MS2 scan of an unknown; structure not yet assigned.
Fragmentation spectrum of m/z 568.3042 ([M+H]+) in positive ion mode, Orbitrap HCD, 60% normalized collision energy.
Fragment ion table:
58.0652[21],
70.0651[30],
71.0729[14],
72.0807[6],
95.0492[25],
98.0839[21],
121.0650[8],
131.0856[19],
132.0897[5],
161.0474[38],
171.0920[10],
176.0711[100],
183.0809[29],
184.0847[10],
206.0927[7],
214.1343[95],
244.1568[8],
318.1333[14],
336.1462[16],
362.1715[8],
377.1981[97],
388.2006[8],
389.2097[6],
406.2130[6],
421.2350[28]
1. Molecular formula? C32H37N7O3
2. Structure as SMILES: COc1ccc(N(C(=O)Nc2c(C)cccc2C)c2cc(Nc3ccc(N4CCN(C)CC4)cc3)ncn2)c(OC)c1
3. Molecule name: HG-9-91-01
